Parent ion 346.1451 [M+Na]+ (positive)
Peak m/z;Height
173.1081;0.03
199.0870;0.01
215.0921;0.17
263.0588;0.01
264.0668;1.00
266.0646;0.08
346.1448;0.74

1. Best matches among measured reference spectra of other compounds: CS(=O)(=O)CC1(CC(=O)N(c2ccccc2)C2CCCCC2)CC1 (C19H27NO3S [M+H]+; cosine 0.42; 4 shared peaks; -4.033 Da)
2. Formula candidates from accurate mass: C15H19F2N5O (+0.3 ppm), C17H25NO3S (+1.1 ppm), C10H19F6N5 (+4.4 ppm); 27 CHNOPSFCl formulas within 10 ppm
3. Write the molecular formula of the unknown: C17H25NO3S
4. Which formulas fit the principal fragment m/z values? 264.0668 C11H15NNaO3S+; 215.0921 C11H14NNaO2+
5. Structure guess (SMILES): CCOc1cccc(CNC(=O)CS(=O)C2CCCCC2)c1
6. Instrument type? Bruker timsTOF Pro 2
7. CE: 20 eV
8. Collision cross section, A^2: 181.3
